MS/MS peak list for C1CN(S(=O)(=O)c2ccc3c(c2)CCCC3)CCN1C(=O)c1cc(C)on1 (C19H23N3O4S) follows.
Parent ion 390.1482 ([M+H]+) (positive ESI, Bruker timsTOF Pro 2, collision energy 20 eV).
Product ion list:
HIGH: 390.149; 307.111; 195.048
MID: 194.093; 131.086
LOW: 309.110; 197.045; 159.092; 113.071
